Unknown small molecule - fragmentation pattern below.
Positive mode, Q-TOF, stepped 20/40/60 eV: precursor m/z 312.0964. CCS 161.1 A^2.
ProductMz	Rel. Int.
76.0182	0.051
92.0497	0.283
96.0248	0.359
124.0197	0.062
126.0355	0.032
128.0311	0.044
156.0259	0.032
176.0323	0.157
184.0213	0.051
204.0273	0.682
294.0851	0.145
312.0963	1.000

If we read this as [M+H]+, the neutral should be 312.0964 - 1.0073 = 311.0891 Da.
Elemental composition C14H12F3N3O2 (+3.1 ppm, RDBE 9), picked from 51 formulas within 10 ppm.
Proposed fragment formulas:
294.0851 C14H11F3N3O+, loss of water (H2O)
204.0273 C8H5F3NO2+, loss of C6H8N2
184.0213 C8H4F2NO2+, loss of C6H9FN2
176.0323 C7H5F3NO+, loss of C7H8N2O
156.0259 C7H4F2NO+, loss of C7H9FN2O
128.0311 C6H4F2N+, loss of C8H9FN2O2
92.0497 C6H6N+, loss of C8H7F3N2O2
76.0182 C5H2N+, loss of C9H11F3N2O2
Substructures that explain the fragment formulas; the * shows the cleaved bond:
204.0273 *C(=O)c1cccnc1OCC(F)(F)F
176.0323 *c1cccnc1OCC(F)(F)F
92.0497 *c1cc(C)ccn1
So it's Cc1ccnc(NC(=O)c2cccnc2OCC(F)(F)F)c1, which fits C14H12F3N3O2.
